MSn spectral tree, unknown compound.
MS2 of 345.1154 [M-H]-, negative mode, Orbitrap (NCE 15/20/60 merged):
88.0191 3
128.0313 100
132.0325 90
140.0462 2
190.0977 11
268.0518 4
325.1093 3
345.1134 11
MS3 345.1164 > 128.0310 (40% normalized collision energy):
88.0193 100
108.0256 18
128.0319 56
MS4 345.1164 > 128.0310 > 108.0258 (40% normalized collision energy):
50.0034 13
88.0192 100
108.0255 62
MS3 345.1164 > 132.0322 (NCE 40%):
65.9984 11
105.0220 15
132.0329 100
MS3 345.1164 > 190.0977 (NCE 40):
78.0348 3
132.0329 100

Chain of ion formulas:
C17H15F2N4O2- -(C11H11N3O2)-> C6H4F2N- -(FH)-> C6H3FN-
C17H15F2N4O2- -(C10H11F2N2O)-> C7H4N2O-
C17H15F2N4O2- -(C7H3F2NO)-> C10H12N3O-
FORMULA: C17H16F2N4O2
SMILES: CN(C)Cc1noc2ccc(NC(=O)Nc3c(F)cccc3F)cc12
